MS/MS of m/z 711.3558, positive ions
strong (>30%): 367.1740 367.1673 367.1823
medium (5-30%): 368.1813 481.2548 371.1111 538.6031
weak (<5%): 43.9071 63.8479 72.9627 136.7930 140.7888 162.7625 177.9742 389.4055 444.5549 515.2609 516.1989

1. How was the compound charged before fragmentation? [2M+Na]+
2. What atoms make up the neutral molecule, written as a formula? C18H24N4O3
3. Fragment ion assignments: 367.1740 C18H24N4NaO3+
4. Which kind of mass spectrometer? Bruker timsTOF Pro 2
5. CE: 20 eV
6. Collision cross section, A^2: 278.2
